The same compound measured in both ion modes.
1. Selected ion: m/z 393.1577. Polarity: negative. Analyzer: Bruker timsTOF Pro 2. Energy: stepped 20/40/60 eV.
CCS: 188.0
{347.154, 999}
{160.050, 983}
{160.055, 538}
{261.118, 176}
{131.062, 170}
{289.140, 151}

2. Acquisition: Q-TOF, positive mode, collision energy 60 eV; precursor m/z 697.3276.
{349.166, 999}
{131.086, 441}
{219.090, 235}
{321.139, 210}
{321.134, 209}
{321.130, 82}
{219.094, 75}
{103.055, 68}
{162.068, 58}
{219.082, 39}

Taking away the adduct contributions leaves 348.1595 from 393.1577 as [M+HCOO]-, 348.1602 from 697.3276 as [2M+H]+.
Question: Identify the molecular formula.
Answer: C20H20N4O2
Question: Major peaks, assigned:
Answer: from the [2M+H]+ precursor, 349.166 C20H21N4O2+; 219.090 C10H11N4O2+; 162.068 C8H8N3O+; 131.086 C10H11+; 103.055 C8H7+
Question: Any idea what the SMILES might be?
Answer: O=C(COc1cccc(-n2cncn2)c1)NC1(c2ccccc2)CCC1
